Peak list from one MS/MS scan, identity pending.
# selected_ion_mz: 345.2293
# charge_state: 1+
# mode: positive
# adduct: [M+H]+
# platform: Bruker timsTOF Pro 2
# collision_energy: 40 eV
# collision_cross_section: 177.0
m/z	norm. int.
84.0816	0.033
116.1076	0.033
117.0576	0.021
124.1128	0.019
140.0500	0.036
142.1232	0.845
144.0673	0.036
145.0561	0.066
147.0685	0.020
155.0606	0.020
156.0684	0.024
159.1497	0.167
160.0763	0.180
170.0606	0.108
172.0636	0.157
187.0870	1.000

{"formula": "C19H28N4O2", "smiles": "COc1ccc(-c2n[nH]cc2CNCCN2CC(C)OC(C)C2)cc1"}
